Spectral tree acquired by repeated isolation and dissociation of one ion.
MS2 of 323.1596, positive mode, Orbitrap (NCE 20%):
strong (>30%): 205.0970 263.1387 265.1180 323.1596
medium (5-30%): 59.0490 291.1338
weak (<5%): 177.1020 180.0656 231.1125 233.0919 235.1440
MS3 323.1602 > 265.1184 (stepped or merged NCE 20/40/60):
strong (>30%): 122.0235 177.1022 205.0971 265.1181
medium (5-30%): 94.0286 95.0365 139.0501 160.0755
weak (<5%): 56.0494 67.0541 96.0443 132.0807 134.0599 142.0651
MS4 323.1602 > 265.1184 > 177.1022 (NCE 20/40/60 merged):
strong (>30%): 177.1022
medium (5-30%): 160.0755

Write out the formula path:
C16H23N2O5+ -(C3H6O)-> C13H17N2O4+ -(C3H4O3)-> C10H13N2O+
adduct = [M+H]+
formula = C16H22N2O5
smiles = COCCOc1cc(C(=O)NC2(C(=O)OC)CCCC2)ccn1
